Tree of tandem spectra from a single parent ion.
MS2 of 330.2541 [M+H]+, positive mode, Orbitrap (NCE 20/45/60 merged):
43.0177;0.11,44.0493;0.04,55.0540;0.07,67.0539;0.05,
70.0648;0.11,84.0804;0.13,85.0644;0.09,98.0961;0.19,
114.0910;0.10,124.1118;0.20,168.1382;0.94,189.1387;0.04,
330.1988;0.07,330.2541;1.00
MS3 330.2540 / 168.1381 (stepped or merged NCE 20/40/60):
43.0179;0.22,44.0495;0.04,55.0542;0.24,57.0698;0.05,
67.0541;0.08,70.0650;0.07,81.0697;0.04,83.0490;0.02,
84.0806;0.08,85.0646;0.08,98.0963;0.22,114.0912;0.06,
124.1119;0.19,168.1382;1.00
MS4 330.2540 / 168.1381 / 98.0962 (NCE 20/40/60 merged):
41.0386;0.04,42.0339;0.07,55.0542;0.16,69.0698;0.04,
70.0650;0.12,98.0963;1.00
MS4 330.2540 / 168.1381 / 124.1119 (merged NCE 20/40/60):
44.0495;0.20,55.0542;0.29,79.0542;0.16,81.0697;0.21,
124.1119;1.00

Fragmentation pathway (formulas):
C20H32N3O+, minus C10H14N2 gives C10H18NO+, minus C4H6O gives C6H12N+
C20H32N3O+, minus C10H14N2 gives C10H18NO+, minus C2H4O gives C8H14N+
Question: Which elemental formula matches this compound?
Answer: C20H31N3O
Question: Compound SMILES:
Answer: c1ccc(N2CCN(C3CCN(CC4CCCO4)CC3)CC2)cc1
